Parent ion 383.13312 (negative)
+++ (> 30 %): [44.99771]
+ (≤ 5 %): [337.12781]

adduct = [M+HCOO]-
neutral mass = 338.1354
formula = C16H17F3N4O
rdbe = 9
smiles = O=C(Cn1ccc(C(F)(F)F)n1)N1CCC(Nc2ccccc2)C1
instrument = Orbitrap ID-X
collision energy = 15% (normalized)
